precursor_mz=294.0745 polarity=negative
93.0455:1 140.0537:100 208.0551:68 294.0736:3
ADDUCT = [M-H]-
NEUTRAL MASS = 295.0813
FORMULA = C13H17N3OS2
FRAGMENTS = 140.0537 C7H10NS-
GROUPS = amide; thiazole
SMILES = Cc1nc(NC(=O)c2cnc(C(C)(C)C)s2)sc1C
INSTRUMENT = Bruker timsTOF Pro 2
COLLISION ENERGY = 40 eV
CCS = 177.4
